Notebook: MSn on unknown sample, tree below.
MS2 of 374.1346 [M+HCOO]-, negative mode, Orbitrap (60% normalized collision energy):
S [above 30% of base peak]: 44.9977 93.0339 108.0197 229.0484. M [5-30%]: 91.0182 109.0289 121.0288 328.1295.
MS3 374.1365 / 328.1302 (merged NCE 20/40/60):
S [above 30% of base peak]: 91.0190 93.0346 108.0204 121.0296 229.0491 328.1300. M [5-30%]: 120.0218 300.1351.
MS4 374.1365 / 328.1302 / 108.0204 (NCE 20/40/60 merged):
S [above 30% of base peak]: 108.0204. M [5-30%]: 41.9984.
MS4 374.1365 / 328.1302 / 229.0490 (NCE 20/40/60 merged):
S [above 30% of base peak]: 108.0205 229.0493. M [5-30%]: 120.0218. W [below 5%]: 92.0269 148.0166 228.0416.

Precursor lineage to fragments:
C18H20N3O6-, minus CH2O2 gives C17H18N3O4-, minus C13H16O3 gives C4H2N3O-
C18H20N3O6-, minus CH2O2 gives C17H18N3O4-, minus C6H11O gives C11H7N3O3-
Neutral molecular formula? C17H19N3O4. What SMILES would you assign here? O=C(Nc1cnn(CC2CCOCC2)c1)c1ccc2c(c1)OCO2.
